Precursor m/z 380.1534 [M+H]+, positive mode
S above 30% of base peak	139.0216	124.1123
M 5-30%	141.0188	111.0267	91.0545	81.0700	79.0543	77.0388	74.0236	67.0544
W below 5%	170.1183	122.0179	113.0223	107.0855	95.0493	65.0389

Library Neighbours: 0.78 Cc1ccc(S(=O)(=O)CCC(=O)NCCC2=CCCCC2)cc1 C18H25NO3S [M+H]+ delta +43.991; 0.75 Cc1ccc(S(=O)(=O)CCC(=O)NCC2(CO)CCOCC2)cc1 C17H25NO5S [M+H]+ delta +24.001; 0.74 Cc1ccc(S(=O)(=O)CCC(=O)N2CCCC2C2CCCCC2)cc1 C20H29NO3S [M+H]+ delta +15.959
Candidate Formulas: C9H21ClF3N9O2 (+0.6 ppm), C14H24Cl2FN7 (+1.8 ppm), C19H25NO5S (+2.1 ppm), C12H22FN7O4S (+6.1 ppm), C14H29Cl2F2N3S (+8.9 ppm); 91 CHNOPSFCl formulas within 10 ppm
Formula: C19H25NO5S
Groups: carboxylic acid, amide, sulfone, benzene ring, pyrrolidine
Name: 1-[3-(4-methylbenzenesulfonyl)propanoyl]-octahydro-1H-indole-2-carboxylic acid
Smiles: Cc1ccc(S(=O)(=O)CCC(=O)N2C(C(=O)O)CC3CCCCC32)cc1
Instrument: Bruker timsTOF Pro 2
Collision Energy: 60 eV
Ccs: 190.8
